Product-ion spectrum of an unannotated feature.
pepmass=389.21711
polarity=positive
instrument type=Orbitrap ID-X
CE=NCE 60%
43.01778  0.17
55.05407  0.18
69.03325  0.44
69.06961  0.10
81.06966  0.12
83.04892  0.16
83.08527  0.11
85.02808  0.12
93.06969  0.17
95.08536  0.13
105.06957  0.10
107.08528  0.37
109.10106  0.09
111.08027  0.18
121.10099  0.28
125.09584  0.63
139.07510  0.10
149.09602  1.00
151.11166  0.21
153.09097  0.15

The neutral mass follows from [M+H]+ as 389.21711 - 1.0073 = 388.2098 Da.
We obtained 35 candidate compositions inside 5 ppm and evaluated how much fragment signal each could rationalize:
C19H32O8 +0.3 ppm, 100%
C20H36O3S2 -1.9 ppm, 100%
C20H28N4O4 -3.1 ppm, 100%
C16H24N10O2 +3.8 ppm, 100%
Result: C19H32O8 (+0.3 ppm, RDBE 4). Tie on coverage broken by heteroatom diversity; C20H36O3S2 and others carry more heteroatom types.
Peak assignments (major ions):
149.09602 C10H13O+, loss of C9H20O7
125.09584 C8H13O+, loss of C11H20O7
121.10099 C9H13+, loss of C10H20O8
107.08528 C8H11+, loss of C11H22O8
69.03325 C4H5O+, loss of C15H28O7
Fragment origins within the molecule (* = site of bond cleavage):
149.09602 *CC1(*)C(C)=CC(=O)CC1(C)C
125.09584 *C(C)=CC(=O)CC(*)(C)C
69.03325 *C(=O)C=C(*)C
Annotated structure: icariside B5 (C19H32O8), CC1=CC(=O)CC(C)(C)C1(O)CCC(C)OC1OC(CO)C(O)C(O)C1O
Chemical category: Fatty Acyls / Fatty acyl glycosides
